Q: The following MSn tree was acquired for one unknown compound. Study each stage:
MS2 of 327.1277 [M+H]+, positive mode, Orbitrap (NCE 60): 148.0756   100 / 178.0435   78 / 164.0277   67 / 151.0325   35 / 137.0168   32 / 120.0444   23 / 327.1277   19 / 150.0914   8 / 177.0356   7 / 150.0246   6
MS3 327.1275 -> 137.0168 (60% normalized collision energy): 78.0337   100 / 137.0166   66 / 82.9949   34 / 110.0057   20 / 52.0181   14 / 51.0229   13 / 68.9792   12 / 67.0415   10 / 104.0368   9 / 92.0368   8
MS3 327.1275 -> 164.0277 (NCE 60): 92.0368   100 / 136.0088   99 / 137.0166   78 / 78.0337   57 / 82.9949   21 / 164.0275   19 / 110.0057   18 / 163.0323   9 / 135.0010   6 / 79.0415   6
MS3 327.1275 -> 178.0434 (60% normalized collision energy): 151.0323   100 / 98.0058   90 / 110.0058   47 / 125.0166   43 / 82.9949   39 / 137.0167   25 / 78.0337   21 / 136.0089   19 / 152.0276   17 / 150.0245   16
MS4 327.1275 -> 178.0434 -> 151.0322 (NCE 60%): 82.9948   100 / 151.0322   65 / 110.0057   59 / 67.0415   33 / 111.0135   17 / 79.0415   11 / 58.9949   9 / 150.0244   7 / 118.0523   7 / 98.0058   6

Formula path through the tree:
C17H19N4OS+ -(C11H14N2O)-> C6H5N2S+
C17H19N4OS+ -(C10H13NO)-> C7H6N3S+
C17H19N4OS+ -(C9H11NO)-> C8H8N3S+ -(CHN)-> C7H7N2S+
{"formula": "C17H18N4OS", "smiles": "n1c(N2CCN(c3cccc(OC)c3)CC2)sc2ccncc12"}
